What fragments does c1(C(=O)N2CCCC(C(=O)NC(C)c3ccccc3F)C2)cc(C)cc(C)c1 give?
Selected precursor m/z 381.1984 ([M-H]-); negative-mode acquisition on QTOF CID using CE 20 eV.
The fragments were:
Ion m/z & Height & label \\
80.049 & 0.09 & C5H6N- \\
80.052 & 0.07 &  \\
119.052 & 0.13 &  \\
145.053 & 0.46 & C9H7NO- \\
148.077 & 0.25 & C9H10NO- \\
241.137 & 0.28 &  \\
361.189 & 0.33 & C23H25N2O2- \\
381.200 & 1.00 & C23H26FN2O2- \\
Ion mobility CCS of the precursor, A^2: 198.0
